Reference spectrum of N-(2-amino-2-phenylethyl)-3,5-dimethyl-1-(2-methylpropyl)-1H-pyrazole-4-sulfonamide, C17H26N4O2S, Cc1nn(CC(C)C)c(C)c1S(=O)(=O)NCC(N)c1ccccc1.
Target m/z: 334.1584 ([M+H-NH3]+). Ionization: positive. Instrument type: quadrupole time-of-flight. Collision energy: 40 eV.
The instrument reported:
95.060;0.11,120.083;0.14,137.107;0.15,151.122;0.20,152.130;1.00,159.020;0.38,159.030;0.13
